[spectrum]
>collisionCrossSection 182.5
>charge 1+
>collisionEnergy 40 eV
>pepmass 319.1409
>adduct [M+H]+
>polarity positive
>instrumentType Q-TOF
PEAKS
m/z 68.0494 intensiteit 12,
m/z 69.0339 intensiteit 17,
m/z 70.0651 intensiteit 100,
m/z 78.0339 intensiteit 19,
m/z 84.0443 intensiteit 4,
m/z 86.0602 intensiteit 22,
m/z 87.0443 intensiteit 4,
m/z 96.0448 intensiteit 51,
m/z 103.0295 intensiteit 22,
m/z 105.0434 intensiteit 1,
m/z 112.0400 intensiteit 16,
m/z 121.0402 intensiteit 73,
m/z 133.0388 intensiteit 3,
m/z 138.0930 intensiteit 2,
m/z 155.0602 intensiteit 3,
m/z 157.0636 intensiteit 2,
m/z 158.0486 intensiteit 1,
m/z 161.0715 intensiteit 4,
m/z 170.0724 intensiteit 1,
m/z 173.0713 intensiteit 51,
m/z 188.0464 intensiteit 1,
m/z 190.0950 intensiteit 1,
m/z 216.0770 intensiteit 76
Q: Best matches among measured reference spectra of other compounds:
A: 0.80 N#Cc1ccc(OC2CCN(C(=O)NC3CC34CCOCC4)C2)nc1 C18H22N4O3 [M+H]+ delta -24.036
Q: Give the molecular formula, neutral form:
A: C15H18N4O4
Q: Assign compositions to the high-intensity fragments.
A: 216.0770 C11H10N3O2+; 173.0713 C10H9N2O+; 121.0402 C6H5N2O+; 96.0448 C5H6NO+; 70.0651 C4H8N+
Q: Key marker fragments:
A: 70.0651 = pyrrolinium (proline/pyrrolidine immonium)
Q: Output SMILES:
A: N#Cc1ccc(OC2CCN(C(=O)NCCCC(=O)O)C2)nc1
